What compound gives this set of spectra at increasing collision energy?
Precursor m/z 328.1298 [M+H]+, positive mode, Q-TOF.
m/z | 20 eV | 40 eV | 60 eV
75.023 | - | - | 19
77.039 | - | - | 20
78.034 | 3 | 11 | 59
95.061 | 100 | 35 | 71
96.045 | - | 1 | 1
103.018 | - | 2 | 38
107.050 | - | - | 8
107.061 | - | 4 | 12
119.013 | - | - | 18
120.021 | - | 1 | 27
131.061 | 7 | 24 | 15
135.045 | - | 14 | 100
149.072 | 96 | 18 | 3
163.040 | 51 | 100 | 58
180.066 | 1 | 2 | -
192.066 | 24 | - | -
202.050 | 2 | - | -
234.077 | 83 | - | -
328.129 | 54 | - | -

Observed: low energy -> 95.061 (C5H7N2+) base peak; high energy -> 135.045 (C8H7O2+) base peak.
Write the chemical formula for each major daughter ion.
234.077 C12H12NO4+, 192.066 C10H10NO3+, 163.040 C9H7O3+, 149.072 C8H9N2O+, 135.045 C8H7O2+, 131.061 C8H7N2+, 119.013 C7H3O2+, 107.061 C6H7N2+
Based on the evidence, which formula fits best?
C17H17N3O4
Tentative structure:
COC(=O)c1cccc(C(=O)NCCC(=O)Nc2ccccn2)c1
Compound:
methyl 3-({2-[(pyridin-2-yl)carbamoyl]ethyl}carbamoyl)benzoate
